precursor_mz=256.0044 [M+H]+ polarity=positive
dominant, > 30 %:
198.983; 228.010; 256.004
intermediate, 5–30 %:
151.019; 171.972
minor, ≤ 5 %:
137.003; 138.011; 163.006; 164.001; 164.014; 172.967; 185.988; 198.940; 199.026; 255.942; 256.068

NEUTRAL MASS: 254.9966
FORMULA: C10H7Cl2N3O
FRAGMENTS: 228.010 C9H8Cl2N3+, 198.983 C8H5Cl2N2+, 185.988 C8H6Cl2N+, 171.972 C7H4Cl2N+, 151.019 C8H6ClN+
INSTRUMENT: Orbitrap ID-X
COLLISION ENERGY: NCE 20/45/60 merged
